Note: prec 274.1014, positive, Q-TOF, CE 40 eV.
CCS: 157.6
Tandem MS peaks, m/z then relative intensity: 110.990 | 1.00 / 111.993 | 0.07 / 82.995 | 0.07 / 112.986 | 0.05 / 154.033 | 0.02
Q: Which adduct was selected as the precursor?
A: [M+H]+
Q: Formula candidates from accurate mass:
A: C9H18F2NO4P (-0.1 ppm), C14H15N3OS (+2.0 ppm), C9H10F3N7 (-3.1 ppm), C13H17ClFNO2 (+3.4 ppm), C13H20ClNOS (-4.7 ppm); 27 CHNOPSFCl formulas within 10 ppm
Q: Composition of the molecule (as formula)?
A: C14H15N3OS
Q: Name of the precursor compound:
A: 1-(pyridin-2-yl)-4-(thiophene-3-carbonyl)piperazine
Q: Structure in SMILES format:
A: O=C(c1ccsc1)N1CCN(c2ccccn2)CC1
